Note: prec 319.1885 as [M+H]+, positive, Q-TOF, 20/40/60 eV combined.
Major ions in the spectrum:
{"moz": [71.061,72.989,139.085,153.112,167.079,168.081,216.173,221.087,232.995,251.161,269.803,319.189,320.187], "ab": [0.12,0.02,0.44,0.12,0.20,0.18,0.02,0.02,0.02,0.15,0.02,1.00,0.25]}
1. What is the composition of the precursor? C15H23N6O2+
2. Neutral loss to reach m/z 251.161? C4H4O
3. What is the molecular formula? C15H22N6O2
4. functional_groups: amide, piperidine
5. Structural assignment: CCc1noc(CCCC(=O)N2CCCC(n3cncn3)C2)n1
